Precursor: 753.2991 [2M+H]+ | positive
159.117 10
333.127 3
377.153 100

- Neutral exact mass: 376.1457
- what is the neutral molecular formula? C19H24N2O4S
- What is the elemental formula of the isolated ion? C38H49N4O8S2+
- MS2 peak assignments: 377.153 C19H25N2O4S+, 159.117 C12H15+
- What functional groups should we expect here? amide; sulfonamide; benzene ring; furan
- Can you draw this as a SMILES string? Cc1cccc(C2(NC(=O)c3coc(S(=O)(=O)N(C)C)c3)CCCC2)c1
- Which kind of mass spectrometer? Bruker timsTOF Pro 2
- Collision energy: 20 eV
- CCS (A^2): 262.5
